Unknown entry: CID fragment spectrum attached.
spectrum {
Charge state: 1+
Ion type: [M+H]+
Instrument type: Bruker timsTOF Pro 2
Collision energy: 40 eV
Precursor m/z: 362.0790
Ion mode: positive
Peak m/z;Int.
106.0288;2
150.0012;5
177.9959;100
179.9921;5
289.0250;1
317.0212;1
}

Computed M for [M+H]+: 362.0790 - 1.0073 = 361.0717
122 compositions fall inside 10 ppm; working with C14H14F3N3O3S (+2.6 ppm; RDBE 8).
Going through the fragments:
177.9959 C8H4NO2S+, loss of C6H11F3N2O
150.0012 C7H4NOS+, loss of C7H11F3N2O2
Candidate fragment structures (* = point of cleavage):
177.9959 *C(=O)c1csc(-c2ccoc2)n1
150.0012 *c1csc(-c2ccoc2)n1
Compound: 2-{1-[2-(furan-3-yl)-1,3-thiazol-4-yl]-N-(2,2,2-trifluoroethyl)formamido}-N,N-dimethylacetamide. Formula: C14H14F3N3O3S. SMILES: CN(C)C(=O)CN(CC(F)(F)F)C(=O)c1csc(-c2ccoc2)n1.
